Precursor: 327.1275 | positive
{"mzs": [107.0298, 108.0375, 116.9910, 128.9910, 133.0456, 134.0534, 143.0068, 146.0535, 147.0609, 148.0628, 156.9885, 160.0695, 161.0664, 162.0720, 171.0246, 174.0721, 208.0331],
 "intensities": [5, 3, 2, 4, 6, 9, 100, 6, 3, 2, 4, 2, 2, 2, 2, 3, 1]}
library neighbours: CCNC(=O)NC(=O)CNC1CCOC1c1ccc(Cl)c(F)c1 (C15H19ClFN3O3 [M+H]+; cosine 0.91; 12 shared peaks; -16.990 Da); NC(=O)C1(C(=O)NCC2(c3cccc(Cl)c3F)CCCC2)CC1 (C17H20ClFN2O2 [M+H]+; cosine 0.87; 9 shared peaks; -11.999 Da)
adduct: [M+H]+
formula: C16H20ClFN2O2
precursor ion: C16H21ClFN2O2+
rdbe: 7
groups: amide; secondary amine; benzene ring; aryl fluoride; aryl chloride
smiles: C=CCNC(=O)C(C)NC1CCOC1c1ccc(Cl)c(F)c1
instrument: Bruker timsTOF Pro 2
collision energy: 60 eV
